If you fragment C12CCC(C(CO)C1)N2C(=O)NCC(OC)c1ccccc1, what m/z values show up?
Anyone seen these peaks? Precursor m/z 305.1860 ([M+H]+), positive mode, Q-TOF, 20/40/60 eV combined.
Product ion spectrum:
67.0550:16 77.0393:29 79.0549:3 81.0706:6 82.0667:3 91.0549:31 93.0706:48 103.0549:7 110.0970:4 111.0810:36 120.0812:59 128.1075:27 136.0764:3 154.0867:47 273.1607:100 305.1869:17
Collision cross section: 172.6
